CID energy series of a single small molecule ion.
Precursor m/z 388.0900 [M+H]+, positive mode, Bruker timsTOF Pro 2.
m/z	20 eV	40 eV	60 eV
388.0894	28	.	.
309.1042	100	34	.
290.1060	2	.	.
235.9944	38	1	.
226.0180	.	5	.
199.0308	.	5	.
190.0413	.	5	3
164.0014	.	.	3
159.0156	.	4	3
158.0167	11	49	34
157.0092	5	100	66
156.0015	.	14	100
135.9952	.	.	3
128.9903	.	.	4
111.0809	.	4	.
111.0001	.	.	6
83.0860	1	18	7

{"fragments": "235.9944 C8H8ClFNO2S+, 158.0167 C7H6ClFN+, 156.0015 C7H4ClFN+, 83.0860 C6H11+", "formula": "C16H19ClFN3O3S", "smiles": "CS(=O)(=O)N(Cc1noc(C2CCCCC2)n1)c1ccc(Cl)cc1F", "name": "N-(4-chloro-2-fluorophenyl)-N-[(5-cyclohexyl-1,2,4-oxadiazol-3-yl)methyl]methanesulfonamide"}
